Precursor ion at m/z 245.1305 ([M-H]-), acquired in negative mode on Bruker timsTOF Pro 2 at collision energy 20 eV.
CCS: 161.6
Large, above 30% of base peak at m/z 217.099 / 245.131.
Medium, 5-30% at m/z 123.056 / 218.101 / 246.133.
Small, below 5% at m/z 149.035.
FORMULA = C14H18N2O2
GROUPS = amide; pyridine
SMILES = C=CCC1(C(=O)Nc2ccc(C)nc2O)CCC1
